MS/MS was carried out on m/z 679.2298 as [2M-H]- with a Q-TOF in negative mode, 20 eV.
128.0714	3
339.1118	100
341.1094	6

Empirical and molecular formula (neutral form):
C16H21ClN2O4
Annotate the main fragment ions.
339.1118 C16H20ClN2O4-
Annotation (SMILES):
COc1cc(CCNC(=O)N2CCCC(C(=O)O)C2)ccc1Cl
